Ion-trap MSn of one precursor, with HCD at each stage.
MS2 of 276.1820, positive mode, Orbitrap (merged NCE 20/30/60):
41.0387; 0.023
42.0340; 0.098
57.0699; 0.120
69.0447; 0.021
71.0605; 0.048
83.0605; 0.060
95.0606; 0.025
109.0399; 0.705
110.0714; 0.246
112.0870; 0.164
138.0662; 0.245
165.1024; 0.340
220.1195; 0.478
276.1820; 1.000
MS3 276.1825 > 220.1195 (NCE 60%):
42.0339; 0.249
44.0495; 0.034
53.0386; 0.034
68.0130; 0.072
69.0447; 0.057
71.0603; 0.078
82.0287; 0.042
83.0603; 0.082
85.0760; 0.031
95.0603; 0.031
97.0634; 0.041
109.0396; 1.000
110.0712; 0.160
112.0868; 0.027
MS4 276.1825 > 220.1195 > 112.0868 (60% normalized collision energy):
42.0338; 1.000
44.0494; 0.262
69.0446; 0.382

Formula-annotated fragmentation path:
C14H22N5O+ -(C4H8)-> C10H14N5O+ -(C5H4N2O)-> C5H10N3+
{"adduct": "[M+H]+", "formula": "C14H21N5O", "smiles": "Cc1c(C(=O)N(C)c2cnn(C)c2)cnn1CC(C)C"}
